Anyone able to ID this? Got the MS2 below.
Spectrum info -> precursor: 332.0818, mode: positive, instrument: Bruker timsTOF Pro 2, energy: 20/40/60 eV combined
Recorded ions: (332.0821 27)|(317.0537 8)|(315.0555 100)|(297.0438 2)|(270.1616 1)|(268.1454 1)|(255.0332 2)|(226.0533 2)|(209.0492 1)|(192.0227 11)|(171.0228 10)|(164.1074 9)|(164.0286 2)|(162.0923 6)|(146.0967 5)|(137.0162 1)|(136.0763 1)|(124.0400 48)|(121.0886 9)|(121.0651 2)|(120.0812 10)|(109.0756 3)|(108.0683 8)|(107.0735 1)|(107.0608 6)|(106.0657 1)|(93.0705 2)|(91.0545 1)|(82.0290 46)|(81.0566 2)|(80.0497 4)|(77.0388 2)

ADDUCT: [M+H]+
FORMULA: C14H13N5O3S
SMILES: Cc1noc(C)c1C(=O)Nc1nc(-c2c[nH]c(C(N)=O)c2)cs1
NAME: N-[4-(5-carbamoyl-1H-pyrrol-3-yl)-1,3-thiazol-2-yl]-3,5-dimethyl-1,2-oxazole-4-carboxamide
